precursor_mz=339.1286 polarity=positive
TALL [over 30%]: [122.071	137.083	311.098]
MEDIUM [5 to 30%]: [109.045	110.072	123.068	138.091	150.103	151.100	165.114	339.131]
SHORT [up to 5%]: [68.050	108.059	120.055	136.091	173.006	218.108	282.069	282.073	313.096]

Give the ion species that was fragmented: [M+Na]+. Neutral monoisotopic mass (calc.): 316.1399. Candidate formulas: C15H19F3N2O2 (-1.5 ppm), C7H22Cl2N10 (-3.8 ppm), C12H23ClF2N2O3 (+9.0 ppm), C17H20N2O4 (-9.3 ppm); 41 CHNOPSFCl formulas within 10 ppm. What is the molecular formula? C15H19F3N2O2. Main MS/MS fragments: 311.098 C13H15F3N2NaO2+; 137.083 C8H11NO+; 123.068 C7H9NO+; 122.071 C8H10O+; 110.072 C7H10O+. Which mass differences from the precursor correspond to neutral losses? C2H4 (ethylene) to 311.098. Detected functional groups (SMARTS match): amide, tertiary amine, benzene ring, piperazine, trifluoromethyl. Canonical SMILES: CN1CCN(C(=O)CCc2ccccc2OC(F)(F)F)CC1. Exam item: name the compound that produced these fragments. 1-(4-methylpiperazin-1-yl)-3-[2-(trifluoromethoxy)phenyl]propan-1-one. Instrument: Bruker timsTOF Pro 2. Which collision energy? 40 eV. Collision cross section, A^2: 178.8.
